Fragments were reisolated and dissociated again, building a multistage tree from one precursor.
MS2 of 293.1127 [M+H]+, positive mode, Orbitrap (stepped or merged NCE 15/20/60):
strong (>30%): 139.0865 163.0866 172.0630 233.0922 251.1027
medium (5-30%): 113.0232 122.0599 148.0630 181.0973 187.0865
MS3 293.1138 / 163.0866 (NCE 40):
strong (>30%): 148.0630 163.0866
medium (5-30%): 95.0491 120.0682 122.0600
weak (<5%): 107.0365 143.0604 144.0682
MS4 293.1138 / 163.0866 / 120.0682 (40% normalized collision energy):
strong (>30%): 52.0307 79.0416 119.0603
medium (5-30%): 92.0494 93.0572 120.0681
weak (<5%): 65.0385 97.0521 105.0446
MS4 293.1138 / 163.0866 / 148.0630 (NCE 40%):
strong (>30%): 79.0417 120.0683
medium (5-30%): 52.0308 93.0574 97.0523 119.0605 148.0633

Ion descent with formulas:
C14H17N2O5+, minus C5H6O4 gives C9H11N2O+, minus C2H3O gives C7H8N2+
C14H17N2O5+, minus C5H6O4 gives C9H11N2O+, minus CH3 gives C8H8N2O+
- Empirical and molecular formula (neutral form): C14H16N2O5
- Structural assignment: COc1ccc(NC(C)=O)c(NC(=O)C2CC2C(=O)O)c1
